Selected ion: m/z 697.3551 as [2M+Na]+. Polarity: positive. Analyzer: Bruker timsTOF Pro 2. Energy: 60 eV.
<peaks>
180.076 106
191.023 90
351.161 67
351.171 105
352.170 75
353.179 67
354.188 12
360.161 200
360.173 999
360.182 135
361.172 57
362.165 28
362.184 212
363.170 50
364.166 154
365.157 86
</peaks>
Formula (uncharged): C17H27N3O2S. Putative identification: 1-{1-oxaspiro[5.5]undecan-4-yl}-3-[2-(1,3-thiazol-2-yl)propyl]urea. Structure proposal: CC(CNC(=O)NC1CCOC2(CCCCC2)C1)c1nccs1.
